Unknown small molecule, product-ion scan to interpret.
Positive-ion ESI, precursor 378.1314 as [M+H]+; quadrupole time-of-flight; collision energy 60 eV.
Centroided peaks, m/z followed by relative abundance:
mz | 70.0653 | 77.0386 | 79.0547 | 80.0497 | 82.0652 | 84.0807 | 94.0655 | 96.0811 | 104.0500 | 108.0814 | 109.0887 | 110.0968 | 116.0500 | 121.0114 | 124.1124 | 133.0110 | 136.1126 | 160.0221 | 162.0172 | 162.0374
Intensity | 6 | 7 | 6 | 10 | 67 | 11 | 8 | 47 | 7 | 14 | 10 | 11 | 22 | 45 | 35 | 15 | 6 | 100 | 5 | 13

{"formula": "C18H23N3O2S2", "smiles": "O=S(=O)(c1csc(-c2ccccc2)n1)N1CCC(C2CCNC2)CC1"}
